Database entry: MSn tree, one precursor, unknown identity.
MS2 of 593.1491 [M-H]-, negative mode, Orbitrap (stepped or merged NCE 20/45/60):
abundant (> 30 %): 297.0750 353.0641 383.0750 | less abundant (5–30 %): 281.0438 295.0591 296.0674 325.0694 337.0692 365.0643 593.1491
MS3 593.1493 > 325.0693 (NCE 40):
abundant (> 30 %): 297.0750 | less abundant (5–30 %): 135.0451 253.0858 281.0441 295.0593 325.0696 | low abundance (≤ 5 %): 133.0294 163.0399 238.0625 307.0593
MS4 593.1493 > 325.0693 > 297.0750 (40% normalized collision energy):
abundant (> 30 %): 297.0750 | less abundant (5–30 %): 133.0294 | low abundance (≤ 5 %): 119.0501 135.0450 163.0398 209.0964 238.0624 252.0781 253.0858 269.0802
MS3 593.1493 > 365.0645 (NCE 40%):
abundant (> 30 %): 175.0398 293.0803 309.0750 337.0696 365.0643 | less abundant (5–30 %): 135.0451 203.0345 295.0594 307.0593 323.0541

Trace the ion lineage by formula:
C27H29O15- -(C9H16O9)-> C18H13O6- -(CO)-> C17H13O5-
C27H29O15- -(C7H16O8)-> C20H13O7-
1. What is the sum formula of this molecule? C27H30O15
2. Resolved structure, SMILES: O=c1c(-c2ccc(O)cc2)coc2c(C3OC(CO)C(O)C(O)C3O)c(O)c(C3OC(CO)C(O)C(O)C3O)c(O)c12
3. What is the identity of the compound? Paniculatin
4. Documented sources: Murraya paniculata, Dalbergia nitidula, Dalbergia monetaria
